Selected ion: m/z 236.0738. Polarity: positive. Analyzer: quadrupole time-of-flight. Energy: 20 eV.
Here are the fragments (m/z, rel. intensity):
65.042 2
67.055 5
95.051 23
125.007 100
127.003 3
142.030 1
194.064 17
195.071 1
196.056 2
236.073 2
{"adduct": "[M+H-CH3OH]+", "neutral_mass": "267.0929", "formula": "C13H17NO3S", "precursor_ion": "C12H14NO2S+", "fragments": "194.064 C10H12NOS+, 125.007 C6H5OS+, 95.051 C6H7O+, 67.055 C5H7+", "groups": "ester; amide; methoxy; thiophene", "smiles": "COC(=O)CC(NC(=O)c1sccc1C)C1CC1"}
